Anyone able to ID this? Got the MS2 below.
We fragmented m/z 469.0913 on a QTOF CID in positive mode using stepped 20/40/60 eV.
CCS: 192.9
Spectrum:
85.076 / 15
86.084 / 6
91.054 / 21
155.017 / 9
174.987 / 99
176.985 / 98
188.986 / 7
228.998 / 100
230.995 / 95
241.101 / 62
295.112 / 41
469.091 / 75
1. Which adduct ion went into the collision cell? [M+H]+
2. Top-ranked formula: C19H25BrN4O3S
3. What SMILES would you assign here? Cc1ccc(S(=O)(=O)N2CCN(C(=O)CCn3nc(C)c(Br)c3C)CC2)cc1
